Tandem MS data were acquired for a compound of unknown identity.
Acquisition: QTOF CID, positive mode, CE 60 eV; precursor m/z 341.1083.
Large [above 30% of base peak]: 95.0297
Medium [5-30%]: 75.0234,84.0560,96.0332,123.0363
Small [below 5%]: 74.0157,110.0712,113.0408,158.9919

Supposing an [M+H]+ ion, M works out to 341.1083 - 1.0073 = 340.1010 Da.
Taking C14H17FN4O3S from the 91 candidates at 10 ppm (+1.4 ppm error, RDBE 8).
The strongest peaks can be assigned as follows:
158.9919 C6H4FO2S+, loss of C8H14N4O
95.0297 C6H4F+, loss of C8H14N4O3S
84.0560 C3H6N3+, loss of C11H12FNO3S
75.0234 C6H3+, loss of C8H15FN4O3S
Annotation: COC1CC(c2nncn2C)N(S(=O)(=O)c2ccc(F)cc2)C1, C14H17FN4O3S
